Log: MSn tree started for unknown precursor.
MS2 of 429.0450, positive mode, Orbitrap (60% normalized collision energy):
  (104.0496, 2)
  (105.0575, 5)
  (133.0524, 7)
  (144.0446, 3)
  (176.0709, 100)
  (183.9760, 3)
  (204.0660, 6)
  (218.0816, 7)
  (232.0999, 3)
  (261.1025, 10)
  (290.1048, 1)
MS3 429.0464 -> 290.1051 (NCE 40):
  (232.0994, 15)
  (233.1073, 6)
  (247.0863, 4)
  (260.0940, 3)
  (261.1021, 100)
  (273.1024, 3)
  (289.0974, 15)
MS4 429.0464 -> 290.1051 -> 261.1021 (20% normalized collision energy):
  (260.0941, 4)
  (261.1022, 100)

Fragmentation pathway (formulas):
C20H18BrN2O4+ -(C2H4BrO2)-> C18H14N2O2+ -(CHO)-> C17H13N2O+
- Adduct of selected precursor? [M+H]+
- Neutral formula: C20H17BrN2O4
- Annotation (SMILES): COC(=O)c1cc(OCC(=O)Nc2ccc(Br)cc2)c2cc(C)ccc2n1
